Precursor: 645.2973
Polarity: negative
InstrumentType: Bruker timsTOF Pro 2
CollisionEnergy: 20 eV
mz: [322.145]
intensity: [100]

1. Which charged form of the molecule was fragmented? [2M-H]-
2. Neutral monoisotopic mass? 323.1521
3. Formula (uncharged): C20H21NO3
